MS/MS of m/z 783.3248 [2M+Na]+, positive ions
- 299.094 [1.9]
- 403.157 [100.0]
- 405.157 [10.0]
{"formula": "C21H24N4OS", "smiles": "CC(C)N(C(=O)CSc1nncn1C(C)c1ccccc1)c1ccccc1", "instrument": "Bruker timsTOF Pro 2", "collision_energy": "40 eV", "ccs": "283.0"}
